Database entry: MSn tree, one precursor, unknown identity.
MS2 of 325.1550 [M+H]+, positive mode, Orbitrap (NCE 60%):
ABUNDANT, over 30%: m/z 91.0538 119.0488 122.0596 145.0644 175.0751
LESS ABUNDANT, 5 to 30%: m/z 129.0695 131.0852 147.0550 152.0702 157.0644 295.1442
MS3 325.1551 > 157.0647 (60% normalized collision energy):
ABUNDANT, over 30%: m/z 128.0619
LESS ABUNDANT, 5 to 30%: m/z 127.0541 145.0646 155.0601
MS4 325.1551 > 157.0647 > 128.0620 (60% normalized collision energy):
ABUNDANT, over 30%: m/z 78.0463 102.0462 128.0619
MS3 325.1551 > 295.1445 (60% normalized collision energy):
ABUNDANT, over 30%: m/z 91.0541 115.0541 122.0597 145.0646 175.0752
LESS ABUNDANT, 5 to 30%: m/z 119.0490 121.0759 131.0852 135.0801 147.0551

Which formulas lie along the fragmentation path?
C19H21N2O3+ -(C8H12N2O2)-> C11H9O+ -(CHO)-> C10H8+
C19H21N2O3+ -(CH2O)-> C18H19N2O2+
Question: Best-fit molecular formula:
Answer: C19H20N2O3
Question: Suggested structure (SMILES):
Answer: O=C(Nc1cnc2c(c1)COCC2)c1cccc(C2CCOC2)c1
